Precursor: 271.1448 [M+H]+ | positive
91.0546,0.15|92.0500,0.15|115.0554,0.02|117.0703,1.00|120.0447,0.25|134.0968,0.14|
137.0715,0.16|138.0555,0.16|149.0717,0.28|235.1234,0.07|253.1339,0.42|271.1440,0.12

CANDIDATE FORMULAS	C11H21F3N2S (-0.9 ppm), C7H20FN6O2P (+2.2 ppm), C16H18N2O2 (+2.6 ppm), C15H23ClO2 (-4.2 ppm), C9H15FN8O (+8.3 ppm); 19 CHNOPSFCl formulas within 10 ppm
FORMULA	C16H18N2O2
SMILES	Cc1cccc(C(=O)NCC(O)Cc2ccccc2)n1
INSTRUMENT	Bruker timsTOF Pro 2
COLLISION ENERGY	20 eV
CCS	164.2
